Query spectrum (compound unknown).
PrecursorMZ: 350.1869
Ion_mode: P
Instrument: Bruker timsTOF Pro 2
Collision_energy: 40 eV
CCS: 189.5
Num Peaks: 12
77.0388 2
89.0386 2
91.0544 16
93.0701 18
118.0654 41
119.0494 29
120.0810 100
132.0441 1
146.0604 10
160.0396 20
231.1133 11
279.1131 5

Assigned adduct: [M+H]+. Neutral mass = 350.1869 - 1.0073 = 349.1796 Da.
Q: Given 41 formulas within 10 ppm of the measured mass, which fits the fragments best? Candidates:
C18H24FN3O3 -1.6 ppm, 98%
C21H23N3O2 +1.7 ppm, 100%
C19H28NO3P -3.0 ppm, 93%
C20H28ClNO2 -3.5 ppm, 93%
C18H27N3O2S -7.9 ppm, 98%
Fragment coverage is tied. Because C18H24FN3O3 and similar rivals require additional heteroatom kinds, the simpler C21H23N3O2 is chosen (+1.7 ppm; RDBE 12).
What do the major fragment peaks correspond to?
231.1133 C13H15N2O2+, loss of C8H9N
160.0396 C9H6NO2+, loss of C12H18N2
120.0810 C8H10N+, loss of C13H14N2O2
119.0494 C8H7O+, loss of C13H17N3O
118.0654 C8H8N+, loss of C13H16N2O2
93.0701 C7H9+, loss of C14H15N3O2
91.0544 C7H7+, loss of C14H17N3O2; benzyl/tropylium
Give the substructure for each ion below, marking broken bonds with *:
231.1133 *C(=O)NCc1cccc(C(=O)N2CCCC2)c1
160.0396 *C(=O)NCc1cccc(C(*)=O)c1
120.0810 *N1Cc2ccccc2C1
119.0494 *Cc1cccc(C(*)=O)c1
These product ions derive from O=C(NCc1cccc(C(=O)N2CCCC2)c1)N1Cc2ccccc2C1, molecular formula C21H23N3O2.
